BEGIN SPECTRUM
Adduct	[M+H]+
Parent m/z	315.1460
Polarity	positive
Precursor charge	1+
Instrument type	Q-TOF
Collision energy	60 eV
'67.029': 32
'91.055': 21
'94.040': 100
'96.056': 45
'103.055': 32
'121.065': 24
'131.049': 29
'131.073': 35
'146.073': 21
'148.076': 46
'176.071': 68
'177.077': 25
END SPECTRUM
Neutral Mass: 314.1379
Precursor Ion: C16H19N4O3+
Fragments: 176.071 C10H10NO2+, 148.076 C9H10NO+, 94.040 C4H4N3+
Diagnostic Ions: 121.065 = methoxybenzyl, 91.055 = benzyl/tropylium
Formula: C16H18N4O3
Rdbe: 10
Groups: amide; methoxy; aniline nitrogen; benzene ring
Smiles: COc1cc2c(cc1OC)CN(C(=O)c1nccnc1N)CC2
